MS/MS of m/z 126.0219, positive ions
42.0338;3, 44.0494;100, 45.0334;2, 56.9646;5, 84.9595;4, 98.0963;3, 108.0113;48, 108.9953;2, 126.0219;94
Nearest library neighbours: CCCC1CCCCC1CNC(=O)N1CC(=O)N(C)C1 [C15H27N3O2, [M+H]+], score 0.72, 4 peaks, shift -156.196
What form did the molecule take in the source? [M+H]+
Proposed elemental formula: C2H7NO3S
RDB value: 0
What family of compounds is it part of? Organosulfonic acids and derivatives
Compound: taurine
Enter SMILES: NCCS(=O)(=O)O
Documented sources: Homo sapiens, Artemisia herba-alba, Mus musculus, Escherichia coli and others
Which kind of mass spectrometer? Orbitrap ID-X
Energy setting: merged NCE 20/30/60
